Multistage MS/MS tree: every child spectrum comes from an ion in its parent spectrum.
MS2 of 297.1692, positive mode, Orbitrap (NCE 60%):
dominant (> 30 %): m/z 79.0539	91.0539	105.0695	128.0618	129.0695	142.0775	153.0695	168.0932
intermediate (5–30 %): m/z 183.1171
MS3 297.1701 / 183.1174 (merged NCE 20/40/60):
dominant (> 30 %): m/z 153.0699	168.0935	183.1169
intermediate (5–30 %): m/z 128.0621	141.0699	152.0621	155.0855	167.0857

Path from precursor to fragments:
C16H25O5+, minus C2H10O5 gives C14H15+
What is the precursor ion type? [M+H]+
Which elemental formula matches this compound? C16H24O5
npclassifier: Terpenoids; Sesquiterpenoids
Deduced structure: C=CC1(C)CC(O)C(C(=C)C(=O)OC)C(O)C1C(=C)CO
Compound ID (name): METHYL 2-[4-ETHENYL-2,6-DIHYDROXY-3-(3-HYDROXYPROP-1-EN-2-YL)-4-METHYLCYCLOHEXYL]PROP-2-ENOATE
Which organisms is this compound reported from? Centaurea aspera
